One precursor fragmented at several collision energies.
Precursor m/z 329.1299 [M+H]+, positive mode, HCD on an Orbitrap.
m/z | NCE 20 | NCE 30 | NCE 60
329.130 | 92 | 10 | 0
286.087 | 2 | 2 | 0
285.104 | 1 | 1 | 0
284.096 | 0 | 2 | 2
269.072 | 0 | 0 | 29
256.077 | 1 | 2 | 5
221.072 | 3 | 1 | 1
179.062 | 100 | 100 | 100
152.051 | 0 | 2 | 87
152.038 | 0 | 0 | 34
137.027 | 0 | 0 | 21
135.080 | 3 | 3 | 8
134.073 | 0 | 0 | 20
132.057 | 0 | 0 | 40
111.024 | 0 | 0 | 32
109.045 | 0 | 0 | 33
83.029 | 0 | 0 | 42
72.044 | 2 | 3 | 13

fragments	269.072 C15H10FN2O2+, 179.062 C9H8FN2O+, 152.038 C7H5FN2O+, 137.027 C7H4FNO+, 134.073 C9H10O+, 132.057 C9H8O+, 109.045 C7H6F+, 72.044 C3H6NO+
formula	C18H17FN2O3
smiles	COc1ccc(C2CN(c3nc4ccc(F)cc4o3)CCO2)cc1
